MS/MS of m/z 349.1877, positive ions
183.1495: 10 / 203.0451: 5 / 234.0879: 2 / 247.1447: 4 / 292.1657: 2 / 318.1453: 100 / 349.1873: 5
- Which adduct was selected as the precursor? [M+H]+
- Chemical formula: C17H24N4O4
- What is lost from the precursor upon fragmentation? CH5N (methylamine) to 318.1453
- Best-matching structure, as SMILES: CNC(=O)NC(=O)CNc1cccc(C(=O)N2CCC(CO)CC2)c1
- Substance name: 1-[2-({3-[4-(hydroxymethyl)piperidine-1-carbonyl]phenyl}amino)acetyl]-3-methylurea
- Instrument: Bruker timsTOF Pro 2
- Collision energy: 20 eV
- Collision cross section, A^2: 182.2
